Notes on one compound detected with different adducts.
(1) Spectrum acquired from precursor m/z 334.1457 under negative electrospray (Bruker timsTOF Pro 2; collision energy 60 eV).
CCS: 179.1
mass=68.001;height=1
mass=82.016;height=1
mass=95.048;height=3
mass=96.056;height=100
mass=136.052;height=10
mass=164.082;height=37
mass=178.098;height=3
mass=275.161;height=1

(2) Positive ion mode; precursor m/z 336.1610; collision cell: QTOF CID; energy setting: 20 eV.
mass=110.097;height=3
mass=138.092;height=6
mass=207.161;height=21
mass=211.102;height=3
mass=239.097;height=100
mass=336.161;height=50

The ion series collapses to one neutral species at 335.1530 from 334.1457 as [M-H]-, 335.1537 from 336.1610 as [M+H]+.
{"formula": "C14H21N7OS", "fragments": "from the [M-H]- precursor, 164.082 C8H10N3O-; 96.056 C4H6N3-; 95.048 C6H7O-", "smiles": "Cc1nc(C)n(CC2CCCCN2CC(=O)Nc2nncs2)n1"}
